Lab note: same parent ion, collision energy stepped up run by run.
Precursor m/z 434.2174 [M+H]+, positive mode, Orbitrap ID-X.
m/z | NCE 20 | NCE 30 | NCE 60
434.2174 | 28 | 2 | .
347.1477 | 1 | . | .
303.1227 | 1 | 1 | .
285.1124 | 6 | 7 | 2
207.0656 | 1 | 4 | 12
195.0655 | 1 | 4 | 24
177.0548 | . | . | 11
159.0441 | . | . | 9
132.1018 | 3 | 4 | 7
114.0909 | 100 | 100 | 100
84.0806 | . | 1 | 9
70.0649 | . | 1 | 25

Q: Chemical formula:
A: C23H31NO7
Q: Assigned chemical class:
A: Organoheterocyclic compounds > Isocoumarans > Isobenzofuranones
Q: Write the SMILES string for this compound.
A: COc1c(C)c2c(c(O)c1CC=C(C)CCC(=O)OCCN1CCOCC1)C(=O)OC2
Q: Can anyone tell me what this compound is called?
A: mycophenolate mofetil
